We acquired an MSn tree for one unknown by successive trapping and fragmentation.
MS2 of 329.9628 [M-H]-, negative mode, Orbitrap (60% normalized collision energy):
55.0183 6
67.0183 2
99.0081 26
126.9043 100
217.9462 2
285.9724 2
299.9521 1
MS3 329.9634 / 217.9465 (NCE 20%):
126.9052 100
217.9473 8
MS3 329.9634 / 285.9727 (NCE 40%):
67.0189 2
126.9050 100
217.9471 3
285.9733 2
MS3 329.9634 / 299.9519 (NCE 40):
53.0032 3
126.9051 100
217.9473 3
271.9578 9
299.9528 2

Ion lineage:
C11H9INO3-, minus C5H4O3 gives C6H5IN-
C11H9INO3-, minus CO2 gives C10H9INO-
C11H9INO3-, minus CH2O gives C10H7INO2-
formula	C11H10INO3
smiles	O=C(O)C1CC(=O)N(c2ccc(I)cc2)C1
